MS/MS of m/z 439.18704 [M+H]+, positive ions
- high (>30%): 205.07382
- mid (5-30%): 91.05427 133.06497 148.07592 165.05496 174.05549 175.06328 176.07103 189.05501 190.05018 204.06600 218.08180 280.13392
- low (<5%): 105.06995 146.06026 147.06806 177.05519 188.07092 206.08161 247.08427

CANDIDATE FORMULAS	C17H32ClFN6S2 (-1.1 ppm), C24H26N2O6 (+1.5 ppm), C16H27F5N2O6 (+1.9 ppm), C16H31ClN6O4S (-4.2 ppm); 102 CHNOPSFCl formulas within 5 ppm
FORMULA	C24H26N2O6
DIAGNOSTIC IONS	91.05427 = benzyl/tropylium
CLASS	Organoheterocyclic compounds > Benzodioxoles
NAME	Brasiliamide A
SMILES	COc1cc(CC(=CNC(C)=O)N(CC(=O)Cc2ccccc2)C(C)=O)cc2c1OCO2
INSTRUMENT	Orbitrap ID-X
COLLISION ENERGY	60% (normalized)
